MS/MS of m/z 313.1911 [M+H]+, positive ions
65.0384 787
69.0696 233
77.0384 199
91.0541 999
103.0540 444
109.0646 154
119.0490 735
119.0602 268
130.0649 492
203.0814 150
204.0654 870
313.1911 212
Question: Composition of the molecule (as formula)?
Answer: C19H24N2O2
Question: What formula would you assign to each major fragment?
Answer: 130.0649 C9H8N+; 119.0602 C7H7N2+; 119.0490 C8H7O+; 109.0646 C7H9O+; 91.0541 C7H7+; 77.0384 C6H5+; 69.0696 C5H9+; 65.0384 C5H5+
Question: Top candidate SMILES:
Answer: C1(C)CC(C)CC(C)N1C(=O)c1cc(-c2ccc(C)cc2)on1
Question: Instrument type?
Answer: Orbitrap ID-X, MSn scans merged into one pseudo-MS2
Question: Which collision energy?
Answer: merged NCE 20/30/40/60
